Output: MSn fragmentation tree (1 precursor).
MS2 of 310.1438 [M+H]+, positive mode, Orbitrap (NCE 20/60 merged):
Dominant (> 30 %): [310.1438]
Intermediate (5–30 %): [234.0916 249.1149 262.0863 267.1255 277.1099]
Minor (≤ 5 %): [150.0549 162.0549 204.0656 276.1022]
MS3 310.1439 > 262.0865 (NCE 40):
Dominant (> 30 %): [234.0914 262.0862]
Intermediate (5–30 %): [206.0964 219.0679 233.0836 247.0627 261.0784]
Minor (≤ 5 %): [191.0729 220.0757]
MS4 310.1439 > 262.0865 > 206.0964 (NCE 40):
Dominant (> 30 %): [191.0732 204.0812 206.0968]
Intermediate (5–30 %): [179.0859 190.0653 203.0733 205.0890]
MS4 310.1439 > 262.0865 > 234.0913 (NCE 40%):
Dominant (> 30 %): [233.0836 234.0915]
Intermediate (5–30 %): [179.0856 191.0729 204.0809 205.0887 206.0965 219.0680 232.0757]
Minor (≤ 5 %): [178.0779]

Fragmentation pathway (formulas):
C19H20NO3+ -(C2H8O)-> C17H12NO2+ -(C2O2)-> C15H12N+
C19H20NO3+ -(C2H8O)-> C17H12NO2+ -(CO)-> C16H12NO+
Q: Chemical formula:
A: C19H19NO3
Q: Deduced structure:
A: Cc1cc(C)cc(C)c1-c1c(O)[nH]c2cc(OC)ccc2c1=O
